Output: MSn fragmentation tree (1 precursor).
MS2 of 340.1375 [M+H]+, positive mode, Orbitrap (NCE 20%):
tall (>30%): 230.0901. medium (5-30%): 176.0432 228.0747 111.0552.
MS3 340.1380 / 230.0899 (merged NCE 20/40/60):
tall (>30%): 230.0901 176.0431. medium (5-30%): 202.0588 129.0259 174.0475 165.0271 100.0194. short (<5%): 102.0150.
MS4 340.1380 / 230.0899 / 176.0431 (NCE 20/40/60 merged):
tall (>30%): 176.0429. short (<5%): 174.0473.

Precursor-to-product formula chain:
C15H17F3N5O+, minus C5H6N2O gives C10H11F3N3+, minus C4H6 gives C6H5F3N3+
1. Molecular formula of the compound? C15H16F3N5O
2. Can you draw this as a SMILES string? Cc1cnc(OC2CCN(c3nccc(C(F)(F)F)n3)CC2)nc1
